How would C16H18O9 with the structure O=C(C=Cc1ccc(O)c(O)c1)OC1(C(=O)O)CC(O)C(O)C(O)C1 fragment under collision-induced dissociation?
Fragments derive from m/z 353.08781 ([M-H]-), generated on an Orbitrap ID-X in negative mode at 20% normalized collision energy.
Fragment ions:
mz 191.05548 intensity 100 C7H11O6-
mz 285.03940 intensity 15 C15H9O6-
